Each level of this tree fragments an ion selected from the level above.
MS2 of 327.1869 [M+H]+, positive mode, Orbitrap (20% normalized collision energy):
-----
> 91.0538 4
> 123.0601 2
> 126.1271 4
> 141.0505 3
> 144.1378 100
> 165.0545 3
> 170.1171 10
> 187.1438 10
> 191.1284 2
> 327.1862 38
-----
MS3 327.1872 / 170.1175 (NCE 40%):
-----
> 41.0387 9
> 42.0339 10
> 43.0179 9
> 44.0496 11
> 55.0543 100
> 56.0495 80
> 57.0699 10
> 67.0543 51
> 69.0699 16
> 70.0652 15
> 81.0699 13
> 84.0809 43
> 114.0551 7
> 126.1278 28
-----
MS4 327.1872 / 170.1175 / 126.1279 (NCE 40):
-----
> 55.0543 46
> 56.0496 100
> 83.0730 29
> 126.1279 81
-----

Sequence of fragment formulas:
C17H25F2N2O2+, minus C8H9F2N gives C9H16NO2+, minus CO2 gives C8H16N+
Molecular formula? C17H24F2N2O2. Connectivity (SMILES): CCC1(CO)CCN(C(=O)NC(C)c2ccc(F)cc2F)CC1. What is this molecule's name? N-[(1R)-1-(2,4-difluorophenyl)ethyl]-4-ethyl-4-(hydroxymethyl)piperidine-1-carboxamide.
